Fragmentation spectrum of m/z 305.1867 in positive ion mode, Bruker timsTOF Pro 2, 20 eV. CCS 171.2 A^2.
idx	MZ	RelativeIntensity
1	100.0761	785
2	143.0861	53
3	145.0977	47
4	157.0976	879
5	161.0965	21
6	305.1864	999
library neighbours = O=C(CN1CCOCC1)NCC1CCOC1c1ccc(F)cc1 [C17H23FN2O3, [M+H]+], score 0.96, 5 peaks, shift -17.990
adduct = [M+H]+
candidate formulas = C17H24N2O3 (+2.4 ppm), C15H26F2N2S (+3.1 ppm), C14H28N2O3S (-8.7 ppm), C12H22F2N6O (-9.5 ppm); 15 CHNOPSFCl formulas within 10 ppm
formula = C17H24N2O3
diagnostic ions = 100.0761 = methylene-morpholinium
smiles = C1COCCN1CC(=O)NCC1CCOC1c1ccccc1
